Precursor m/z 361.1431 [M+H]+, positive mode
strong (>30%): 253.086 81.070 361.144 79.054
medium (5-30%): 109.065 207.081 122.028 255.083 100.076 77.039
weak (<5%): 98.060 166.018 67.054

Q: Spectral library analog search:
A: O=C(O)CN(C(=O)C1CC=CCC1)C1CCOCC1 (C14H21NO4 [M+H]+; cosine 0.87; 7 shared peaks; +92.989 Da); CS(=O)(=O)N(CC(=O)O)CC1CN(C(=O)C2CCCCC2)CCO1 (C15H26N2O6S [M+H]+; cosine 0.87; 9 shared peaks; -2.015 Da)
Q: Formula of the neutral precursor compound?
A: C15H24N2O6S
Q: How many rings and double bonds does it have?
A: 5
Q: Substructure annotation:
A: carboxylic acid; amide; sulfonamide; morpholine
Q: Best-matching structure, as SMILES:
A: CS(=O)(=O)N(CC(=O)O)CC1CN(C(=O)C2CC2C2CC2)CCO1
Q: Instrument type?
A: Bruker timsTOF Pro 2
Q: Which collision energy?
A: 20/40/60 eV combined
Q: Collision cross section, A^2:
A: 177.1
